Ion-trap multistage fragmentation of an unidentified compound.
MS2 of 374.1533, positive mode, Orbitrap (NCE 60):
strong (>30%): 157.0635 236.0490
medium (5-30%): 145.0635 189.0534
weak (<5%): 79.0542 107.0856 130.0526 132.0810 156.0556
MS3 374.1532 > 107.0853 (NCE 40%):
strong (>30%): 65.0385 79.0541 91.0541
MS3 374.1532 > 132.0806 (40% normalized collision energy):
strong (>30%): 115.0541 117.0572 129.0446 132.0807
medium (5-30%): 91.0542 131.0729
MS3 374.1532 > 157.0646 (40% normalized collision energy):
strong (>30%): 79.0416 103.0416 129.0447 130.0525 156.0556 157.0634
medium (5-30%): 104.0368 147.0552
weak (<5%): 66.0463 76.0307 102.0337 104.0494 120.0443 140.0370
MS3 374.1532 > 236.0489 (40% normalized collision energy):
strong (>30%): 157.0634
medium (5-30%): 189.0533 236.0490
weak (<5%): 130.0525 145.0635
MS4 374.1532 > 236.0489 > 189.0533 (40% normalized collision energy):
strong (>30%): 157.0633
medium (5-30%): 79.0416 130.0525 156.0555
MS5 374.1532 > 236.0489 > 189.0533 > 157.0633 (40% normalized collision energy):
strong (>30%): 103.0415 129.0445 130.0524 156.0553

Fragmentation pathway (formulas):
C19H24N3O3S+ -(C11H13N3O3S)-> C8H11+
C19H24N3O3S+ -(C10H14N2O3S)-> C9H10N+
C19H24N3O3S+ -(C9H14O)-> C10H10N3O2S+ -(CH3S)-> C9H7N3O2+ -(O2)-> C9H7N3+
Q: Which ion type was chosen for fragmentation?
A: [M+H]+
Q: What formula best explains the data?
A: C19H23N3O3S
Q: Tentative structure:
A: c1(S(C)(=O)=O)ccc2ncnc(N3CC4(CCOCC4)C3C3CC3)c2c1
